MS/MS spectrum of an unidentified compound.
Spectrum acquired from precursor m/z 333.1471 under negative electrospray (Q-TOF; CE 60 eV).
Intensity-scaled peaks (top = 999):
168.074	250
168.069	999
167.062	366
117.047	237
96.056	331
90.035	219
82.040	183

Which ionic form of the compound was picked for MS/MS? [M-H]-. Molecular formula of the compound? C18H18N6O. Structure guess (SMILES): Cc1nc2n(n1)CCN(C(=O)c1ccc(Nc3ccncc3)cc1)C2.
